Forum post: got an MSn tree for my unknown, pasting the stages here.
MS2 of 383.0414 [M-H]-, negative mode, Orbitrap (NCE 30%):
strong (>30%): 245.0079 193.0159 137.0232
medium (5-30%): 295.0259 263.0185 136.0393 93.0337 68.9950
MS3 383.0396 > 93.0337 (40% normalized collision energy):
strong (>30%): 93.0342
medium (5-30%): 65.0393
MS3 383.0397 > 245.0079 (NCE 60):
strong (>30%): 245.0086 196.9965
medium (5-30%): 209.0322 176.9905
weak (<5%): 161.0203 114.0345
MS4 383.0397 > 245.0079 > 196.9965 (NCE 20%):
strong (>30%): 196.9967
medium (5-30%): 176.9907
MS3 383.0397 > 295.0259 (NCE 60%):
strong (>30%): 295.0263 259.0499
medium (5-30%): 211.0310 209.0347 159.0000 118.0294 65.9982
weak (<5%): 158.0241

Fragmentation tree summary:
C17H11ClF3N2O3- -(C11H6ClF3N2O2)-> C6H5O-
FORMULA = C17H12ClF3N2O3
SMILES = c1ccc(O)c(C(=O)N2N=C(c3ccc(Cl)cc3)CC2(O)C(F)(F)F)c1
